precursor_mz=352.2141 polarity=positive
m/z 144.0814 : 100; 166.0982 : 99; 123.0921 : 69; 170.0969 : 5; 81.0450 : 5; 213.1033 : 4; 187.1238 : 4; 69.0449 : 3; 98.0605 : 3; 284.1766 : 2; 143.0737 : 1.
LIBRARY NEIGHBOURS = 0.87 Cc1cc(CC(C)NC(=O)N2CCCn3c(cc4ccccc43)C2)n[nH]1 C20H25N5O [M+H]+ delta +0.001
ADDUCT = [M+H]+
FORMULA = C20H25N5O
FRAGMENTS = 170.0969 C12H12N+; 166.0982 C8H12N3O+; 144.0814 C10H10N+; 123.0921 C7H11N2+; 81.0450 C4H5N2+
SMILES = CC(CNC(=O)N1CCCn2c(cc3ccccc32)C1)Cn1cccn1
INSTRUMENT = Bruker timsTOF Pro 2
COLLISION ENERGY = 40 eV
CCS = 181.3
